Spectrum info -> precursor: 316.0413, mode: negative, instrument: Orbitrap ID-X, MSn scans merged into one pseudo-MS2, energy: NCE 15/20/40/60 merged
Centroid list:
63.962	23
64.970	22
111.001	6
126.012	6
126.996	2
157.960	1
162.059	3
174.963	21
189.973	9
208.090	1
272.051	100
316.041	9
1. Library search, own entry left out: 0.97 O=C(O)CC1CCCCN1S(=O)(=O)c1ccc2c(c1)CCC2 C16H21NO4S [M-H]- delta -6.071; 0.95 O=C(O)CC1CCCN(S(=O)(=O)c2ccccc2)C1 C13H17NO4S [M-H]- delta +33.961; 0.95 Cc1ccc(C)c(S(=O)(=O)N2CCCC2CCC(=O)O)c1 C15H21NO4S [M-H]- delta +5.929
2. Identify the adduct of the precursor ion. [M-H]-
3. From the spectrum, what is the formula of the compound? C13H16ClNO4S
4. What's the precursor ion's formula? C13H15ClNO4S-
5. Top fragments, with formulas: 272.051 C12H15ClNO2S-; 64.970 HO2S-; 63.962 O2S-
6. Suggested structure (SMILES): O=C(O)CC1CCCCN1S(=O)(=O)c1ccc(Cl)cc1
